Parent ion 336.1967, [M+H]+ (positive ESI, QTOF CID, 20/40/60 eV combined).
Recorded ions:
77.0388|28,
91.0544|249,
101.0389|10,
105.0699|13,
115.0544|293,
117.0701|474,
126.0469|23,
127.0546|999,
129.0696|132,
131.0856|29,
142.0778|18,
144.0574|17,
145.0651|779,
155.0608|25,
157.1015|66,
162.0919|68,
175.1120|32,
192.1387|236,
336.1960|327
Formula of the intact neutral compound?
C22H25NO2
Structure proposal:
C1COCCC1(CNC(=O)C1CC1c1ccccc1)c1ccccc1
